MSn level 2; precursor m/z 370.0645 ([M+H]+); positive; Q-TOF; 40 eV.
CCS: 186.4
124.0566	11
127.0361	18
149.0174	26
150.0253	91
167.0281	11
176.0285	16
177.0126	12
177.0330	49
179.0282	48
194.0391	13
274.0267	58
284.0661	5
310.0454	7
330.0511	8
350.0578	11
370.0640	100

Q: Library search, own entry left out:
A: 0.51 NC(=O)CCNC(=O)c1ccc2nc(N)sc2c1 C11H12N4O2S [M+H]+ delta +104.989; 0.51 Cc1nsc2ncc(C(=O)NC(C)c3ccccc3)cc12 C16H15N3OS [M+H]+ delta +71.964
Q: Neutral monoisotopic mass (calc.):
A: 369.0559
Q: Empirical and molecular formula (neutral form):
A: C16H11F4N3OS
Q: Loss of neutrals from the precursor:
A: FH (hydrogen fluoride) to 350.0578
Q: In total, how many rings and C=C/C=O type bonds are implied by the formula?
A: 11
Q: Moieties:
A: amide, benzene ring, pyridine, trifluoromethyl, aryl fluoride
Q: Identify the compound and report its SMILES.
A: Cc1nsc2ncc(C(=O)NC(c3ccc(F)cc3)C(F)(F)F)cc12
